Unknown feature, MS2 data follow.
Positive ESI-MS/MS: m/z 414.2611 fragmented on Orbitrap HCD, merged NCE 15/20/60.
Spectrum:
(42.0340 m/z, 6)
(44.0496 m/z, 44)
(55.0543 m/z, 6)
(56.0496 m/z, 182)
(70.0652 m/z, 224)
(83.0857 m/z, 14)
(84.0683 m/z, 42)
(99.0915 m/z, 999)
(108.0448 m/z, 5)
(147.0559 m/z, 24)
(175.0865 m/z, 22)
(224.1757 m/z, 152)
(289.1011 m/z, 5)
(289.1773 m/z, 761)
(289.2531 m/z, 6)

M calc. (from [M+H]+): 414.2611 - 1.0073 = 413.2538 Da
Of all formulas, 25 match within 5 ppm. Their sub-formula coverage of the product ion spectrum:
C21H31N7O2 -0.2 ppm, 100%
C21H39N3OS2 +0.9 ppm, 98%
C18H40FN3O2S2 -1.9 ppm, 92%
C16H34F3N7S -2.5 ppm, 98%
C19H36N5O3P -4.2 ppm, 100%
Fragment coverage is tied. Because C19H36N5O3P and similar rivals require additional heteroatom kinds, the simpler C21H31N7O2 is chosen (-0.2 ppm; RDBE 10).
My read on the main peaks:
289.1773 C14H21N6O+, loss of C7H11NO
224.1757 C12H22N3O+, loss of C9H10N4O
99.0915 C5H11N2+, loss of C16H21N5O2
84.0683 C4H8N2+, loss of C17H24N5O2
70.0652 C4H8N+, loss of C17H24N6O2
56.0496 C3H6N+, loss of C18H26N6O2
44.0496 C2H6N+, loss of C19H26N6O2
Cleaved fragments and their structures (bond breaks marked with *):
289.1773 *N1CCN(Cc2nnnn2-c2ccc(OCC)cc2)CC1
224.1757 *CN1CCN(C(=O)NC2CCCCC2)CC1
99.0915 *CN1CCN(*)CC1
84.0683 *N1CCN(*)CC1
So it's C1CCC(NC(=O)N2CCN(Cc3nnnn3-c3ccc(OCC)cc3)CC2)CC1, which fits C21H31N7O2.
